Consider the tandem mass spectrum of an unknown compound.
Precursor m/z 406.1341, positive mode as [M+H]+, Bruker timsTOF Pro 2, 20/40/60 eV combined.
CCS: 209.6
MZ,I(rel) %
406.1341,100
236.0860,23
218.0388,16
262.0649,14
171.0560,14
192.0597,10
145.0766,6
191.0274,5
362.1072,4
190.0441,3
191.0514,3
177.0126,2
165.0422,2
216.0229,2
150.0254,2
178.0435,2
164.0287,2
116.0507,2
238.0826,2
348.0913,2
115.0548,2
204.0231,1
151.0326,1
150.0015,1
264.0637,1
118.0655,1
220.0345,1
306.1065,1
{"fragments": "362.1072 C19H16N5OS+; 236.0860 C11H14N3OS+; 218.0388 C10H8N3OS+; 192.0597 C9H10N3S+; 191.0274 C9H7N2OS+; 190.0441 C9H8N3S+; 171.0560 C10H7N2O+; 145.0766 C9H9N2+", "formula": "C21H19N5O2S", "rdbe": "15", "smiles": "O=C(Nc1ccc2nc(N3CCOCC3)sc2c1)c1cc(-c2ccccc2)[nH]n1", "name": "N-[2-(morpholin-4-yl)-1,3-benzothiazol-6-yl]-5-phenyl-1H-pyrazole-3-carboxamide"}
